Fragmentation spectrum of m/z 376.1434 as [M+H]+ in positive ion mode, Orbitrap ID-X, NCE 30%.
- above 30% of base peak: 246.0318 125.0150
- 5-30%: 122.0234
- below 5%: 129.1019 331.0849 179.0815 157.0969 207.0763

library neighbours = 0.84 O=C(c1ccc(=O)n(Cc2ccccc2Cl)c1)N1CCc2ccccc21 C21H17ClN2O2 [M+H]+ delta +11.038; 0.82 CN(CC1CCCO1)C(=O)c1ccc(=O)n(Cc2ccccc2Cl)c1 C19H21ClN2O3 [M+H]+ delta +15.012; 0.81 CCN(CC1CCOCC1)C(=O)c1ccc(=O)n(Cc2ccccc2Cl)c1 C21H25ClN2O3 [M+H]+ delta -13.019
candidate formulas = C16H23ClFN3O4 (0.0 ppm), C15H15F2N9O (-1.7 ppm), C16H25NO7S (+2.5 ppm), C19H22ClN3O3 (+3.1 ppm); 46 CHNOPSFCl formulas within 5 ppm
formula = C19H22ClN3O3
fragments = 246.0318 C13H9ClNO2+; 129.1019 C6H13N2O+; 125.0150 C7H6Cl+; 122.0234 C6H4NO2+
smiles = CCN(CC(=O)N(C)C)C(=O)c1ccc(=O)n(Cc2ccccc2Cl)c1
